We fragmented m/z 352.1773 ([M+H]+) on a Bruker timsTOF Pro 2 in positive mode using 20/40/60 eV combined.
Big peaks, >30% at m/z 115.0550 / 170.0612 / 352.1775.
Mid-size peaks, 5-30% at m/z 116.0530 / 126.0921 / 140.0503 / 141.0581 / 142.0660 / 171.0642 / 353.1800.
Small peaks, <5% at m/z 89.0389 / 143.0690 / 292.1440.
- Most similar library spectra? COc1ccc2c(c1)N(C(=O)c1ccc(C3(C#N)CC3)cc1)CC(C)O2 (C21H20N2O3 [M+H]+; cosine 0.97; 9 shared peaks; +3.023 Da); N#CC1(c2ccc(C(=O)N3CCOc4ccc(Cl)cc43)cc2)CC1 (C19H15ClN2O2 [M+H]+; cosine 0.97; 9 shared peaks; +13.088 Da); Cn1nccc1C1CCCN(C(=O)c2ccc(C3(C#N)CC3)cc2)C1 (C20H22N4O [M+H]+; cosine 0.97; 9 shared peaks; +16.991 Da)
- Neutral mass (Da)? 351.1695
- Which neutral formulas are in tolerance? C12H26F4N3O2P (+0.4 ppm), C19H21N5O2 (+1.4 ppm), C16H25ClF3N3 (+3.2 ppm), C11H25F4N5OS (-4.5 ppm), C16H31ClNO3P (-8.5 ppm); 40 CHNOPSFCl formulas within 10 ppm
- Molecular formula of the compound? C19H21N5O2
- Fragment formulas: 170.0612 C11H8NO+; 142.0660 C10H8N+; 141.0581 C10H7N+; 140.0503 C10H6N+; 115.0550 C9H7+
- Anyone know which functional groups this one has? amide, methoxy, nitrile, benzene ring, pyrrolidine
- Give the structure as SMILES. c1(C2CN(C(=O)c3ccc(C4(C#N)CC4)cc3)CC2OC)cn(C)nn1
